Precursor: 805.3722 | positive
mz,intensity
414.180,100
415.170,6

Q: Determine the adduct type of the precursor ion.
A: [2M+Na]+
Q: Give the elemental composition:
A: C23H25N3O3
Q: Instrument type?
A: Bruker timsTOF Pro 2
Q: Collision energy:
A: 40 eV
Q: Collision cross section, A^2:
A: 288.5
